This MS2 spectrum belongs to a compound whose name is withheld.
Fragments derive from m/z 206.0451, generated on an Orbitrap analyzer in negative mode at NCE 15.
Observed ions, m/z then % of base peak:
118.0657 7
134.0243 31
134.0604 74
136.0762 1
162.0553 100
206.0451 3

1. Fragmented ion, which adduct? [M-H]-
2. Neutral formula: C10H9NO4
3. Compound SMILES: CC(C(=O)O)n1c(=O)oc2ccccc21
